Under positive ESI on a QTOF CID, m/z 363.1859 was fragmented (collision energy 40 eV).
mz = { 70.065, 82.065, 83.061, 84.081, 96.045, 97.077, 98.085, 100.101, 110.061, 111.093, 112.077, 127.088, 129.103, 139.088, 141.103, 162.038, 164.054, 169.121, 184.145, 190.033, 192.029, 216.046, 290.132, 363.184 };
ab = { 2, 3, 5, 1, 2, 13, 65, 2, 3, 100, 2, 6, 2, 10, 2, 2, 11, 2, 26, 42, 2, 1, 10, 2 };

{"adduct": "[M+H]+", "formula": "C18H26N4O2S", "smiles": "CN(C)C(=O)CN1CCN(CC(=O)N2CCSc3ccccc32)CC1"}
